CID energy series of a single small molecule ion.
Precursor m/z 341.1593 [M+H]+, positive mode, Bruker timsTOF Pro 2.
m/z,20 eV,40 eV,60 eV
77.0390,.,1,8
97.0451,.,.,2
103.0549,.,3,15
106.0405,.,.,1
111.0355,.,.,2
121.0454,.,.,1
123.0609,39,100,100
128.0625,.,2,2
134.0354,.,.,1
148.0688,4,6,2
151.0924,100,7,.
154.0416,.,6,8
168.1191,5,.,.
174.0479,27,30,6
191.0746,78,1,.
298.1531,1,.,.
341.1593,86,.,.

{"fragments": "191.0746 C6H9F2N4O+; 174.0479 C6H6F2N3O+; 123.0609 C8H8F+", "formula": "C16H19F3N4O", "smiles": "Cc1cc(F)ccc1CC(C)NC(=O)Nc1ccn(CC(F)F)n1"}
